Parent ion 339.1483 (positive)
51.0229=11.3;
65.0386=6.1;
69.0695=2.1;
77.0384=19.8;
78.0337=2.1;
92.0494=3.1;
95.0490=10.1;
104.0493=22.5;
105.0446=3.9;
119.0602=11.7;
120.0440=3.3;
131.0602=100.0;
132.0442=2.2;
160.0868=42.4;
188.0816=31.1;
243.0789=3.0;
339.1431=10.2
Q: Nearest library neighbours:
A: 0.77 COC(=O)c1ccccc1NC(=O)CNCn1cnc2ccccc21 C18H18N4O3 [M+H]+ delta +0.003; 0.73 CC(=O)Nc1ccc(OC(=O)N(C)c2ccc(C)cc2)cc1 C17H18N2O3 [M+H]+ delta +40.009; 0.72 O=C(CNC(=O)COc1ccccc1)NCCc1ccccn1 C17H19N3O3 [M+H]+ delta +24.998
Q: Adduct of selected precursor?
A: [M+H]+
Q: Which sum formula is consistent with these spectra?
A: C15H22N4O3S
Q: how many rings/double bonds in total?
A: 7
Q: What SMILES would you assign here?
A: N1(S(=O)(=O)c2c(C)[nH]c(C)c2-c2nnc(C)o2)CCCC(C)C1
Q: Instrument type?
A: Orbitrap ID-X, MSn scans merged into one pseudo-MS2
Q: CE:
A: merged NCE 20/30/40/60
